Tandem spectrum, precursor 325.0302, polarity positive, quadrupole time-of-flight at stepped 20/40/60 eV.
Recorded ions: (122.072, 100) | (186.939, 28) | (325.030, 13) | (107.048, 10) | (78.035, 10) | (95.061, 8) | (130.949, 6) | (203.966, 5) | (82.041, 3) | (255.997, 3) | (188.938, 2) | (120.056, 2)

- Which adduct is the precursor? [M+H]+
- What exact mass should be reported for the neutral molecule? 324.0222
- What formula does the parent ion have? C12H14BrN4O2+
- Major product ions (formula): 203.966 C6H7BrNO2+, 186.939 C6H4BrO2+, 130.949 C4H4Br+, 122.072 C6H8N3+, 78.035 C5H4N+
- formula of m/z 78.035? C5H4N+
- m/z 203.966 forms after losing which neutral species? C6H7N3
- Provide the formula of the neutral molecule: C12H13BrN4O2
- What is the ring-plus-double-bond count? 8
- Detected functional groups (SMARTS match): amide; furan; aryl bromide
- Structure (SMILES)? c1(Br)cc(C)c(C(=O)NC2(c3nnc[nH]3)CCC2)o1
- What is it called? 5-bromo-3-methyl-N-[1-(4H-1,2,4-triazol-3-yl)cyclobutyl]furan-2-carboxamide
